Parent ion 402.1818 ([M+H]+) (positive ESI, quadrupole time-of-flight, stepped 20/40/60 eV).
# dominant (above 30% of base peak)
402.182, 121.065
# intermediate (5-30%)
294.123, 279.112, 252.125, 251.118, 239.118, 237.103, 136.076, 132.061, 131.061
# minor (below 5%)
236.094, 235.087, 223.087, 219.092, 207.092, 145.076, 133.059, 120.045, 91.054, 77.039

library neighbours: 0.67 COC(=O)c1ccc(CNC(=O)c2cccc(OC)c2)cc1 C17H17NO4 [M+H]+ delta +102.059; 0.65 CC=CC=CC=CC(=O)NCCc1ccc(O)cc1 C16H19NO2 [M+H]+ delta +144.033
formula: C24H23N3O3
fragments: 279.112 C17H15N2O2+; 252.125 C16H16N2O+; 251.118 C16H15N2O+; 239.118 C15H15N2O+; 237.103 C15H13N2O+; 136.076 C8H10NO+; 131.061 C8H7N2+; 121.065 C8H9O+
diagnostic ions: 121.065 = methoxybenzyl
rdbe: 15
smiles: COc1ccc(Cc2nc3ccccc3n2CC(=O)Nc2ccccc2OC)cc1
name: N-(2-methoxyphenyl)-2-{2-[(4-methoxyphenyl)methyl]-1H-1,3-benzodiazol-1-yl}acetamide
